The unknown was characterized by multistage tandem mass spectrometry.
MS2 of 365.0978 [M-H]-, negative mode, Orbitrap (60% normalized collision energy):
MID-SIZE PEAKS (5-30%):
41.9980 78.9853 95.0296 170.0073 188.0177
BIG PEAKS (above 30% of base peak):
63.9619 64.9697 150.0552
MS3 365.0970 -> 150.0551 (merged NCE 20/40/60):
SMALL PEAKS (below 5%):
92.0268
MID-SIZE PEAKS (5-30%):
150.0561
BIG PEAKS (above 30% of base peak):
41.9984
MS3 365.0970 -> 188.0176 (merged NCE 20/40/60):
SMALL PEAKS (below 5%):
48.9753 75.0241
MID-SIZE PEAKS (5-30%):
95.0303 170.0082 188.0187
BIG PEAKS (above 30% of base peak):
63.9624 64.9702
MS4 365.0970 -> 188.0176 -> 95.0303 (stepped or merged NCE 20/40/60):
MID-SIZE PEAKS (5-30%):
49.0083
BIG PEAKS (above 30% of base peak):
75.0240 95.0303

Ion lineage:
C17H18FN2O4S- -(C9H10FNO2S)-> C8H8NO2-
Question: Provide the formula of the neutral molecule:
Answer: C17H19FN2O4S
Question: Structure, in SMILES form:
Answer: COc1cccc(C(=O)NCCS(=O)(=O)NCc2ccc(F)cc2)c1
